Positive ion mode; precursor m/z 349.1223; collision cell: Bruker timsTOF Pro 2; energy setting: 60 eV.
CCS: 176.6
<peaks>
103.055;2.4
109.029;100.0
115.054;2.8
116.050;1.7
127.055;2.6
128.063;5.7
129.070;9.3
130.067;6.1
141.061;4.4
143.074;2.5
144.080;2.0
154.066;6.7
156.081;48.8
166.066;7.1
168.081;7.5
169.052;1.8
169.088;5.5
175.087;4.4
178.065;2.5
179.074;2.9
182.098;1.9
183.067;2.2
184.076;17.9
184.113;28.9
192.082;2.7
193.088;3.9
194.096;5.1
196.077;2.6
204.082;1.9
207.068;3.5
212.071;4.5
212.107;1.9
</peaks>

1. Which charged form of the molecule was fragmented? [M+H]+
2. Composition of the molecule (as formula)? C17H20N2O4S
3. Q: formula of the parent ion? C17H21N2O4S+
4. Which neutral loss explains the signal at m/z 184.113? C4H7NO4S
5. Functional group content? amide; sulfonamide; benzene ring; furan
6. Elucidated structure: Cc1occc1C(=O)N1CCCc2ccc(S(=O)(=O)N(C)C)cc21
7. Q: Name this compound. N,N-dimethyl-1-(2-methylfuran-3-carbonyl)-1,2,3,4-tetrahydroquinoline-7-sulfonamide
